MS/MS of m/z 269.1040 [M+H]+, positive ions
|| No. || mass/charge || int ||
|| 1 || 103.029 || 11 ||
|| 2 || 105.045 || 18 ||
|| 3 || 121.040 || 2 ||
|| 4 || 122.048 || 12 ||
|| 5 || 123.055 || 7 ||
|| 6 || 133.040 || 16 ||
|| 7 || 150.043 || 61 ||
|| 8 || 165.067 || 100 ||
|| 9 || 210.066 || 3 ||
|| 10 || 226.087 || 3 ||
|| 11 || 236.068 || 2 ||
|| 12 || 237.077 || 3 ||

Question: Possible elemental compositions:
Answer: C11H13FN4O3 (-1.7 ppm), C14H12N4O2 (+2.6 ppm), C12H17N2O3P (-3.6 ppm), C9H12F4N4O (+7.5 ppm), C9H18FN2O4P (-7.8 ppm); 21 CHNOPSFCl formulas within 10 ppm
Question: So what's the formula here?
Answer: C14H12N4O2
Question: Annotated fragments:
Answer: 165.067 C8H9N2O2+, 150.043 C7H6N2O2+, 105.045 C6H5N2+
Question: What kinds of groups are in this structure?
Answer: amide; methoxy; nitrile; pyridine
Question: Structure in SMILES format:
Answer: COc1ccc(NC(=O)c2ccc(C#N)cn2)c(C)n1
Question: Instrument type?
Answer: Bruker timsTOF Pro 2
Question: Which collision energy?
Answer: 40 eV
Question: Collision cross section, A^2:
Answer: 164.7
